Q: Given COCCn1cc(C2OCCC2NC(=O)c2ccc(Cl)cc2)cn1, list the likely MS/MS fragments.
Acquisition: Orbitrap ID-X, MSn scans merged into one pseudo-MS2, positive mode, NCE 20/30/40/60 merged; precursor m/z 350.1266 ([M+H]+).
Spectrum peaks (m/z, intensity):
strong (>30%): 74.015 [C6H2+] 75.023 [C6H3+] 129.010 138.994 [C7H4ClO+] 139.006 194.129 [C10H16N3O+]
medium (5-30%): 50.015 [C4H2+] 51.023 [C4H3+] 59.049 [C3H7O+] 65.039 66.046 84.984 93.033 94.041 111.000 [C6H4Cl+] 119.060 [C7H7N2+] 145.076 [C9H9N2+] 162.103 [C9H12N3+] 195.113 [C10H15N2O2+] 224.047 [C11H11ClNO2+]
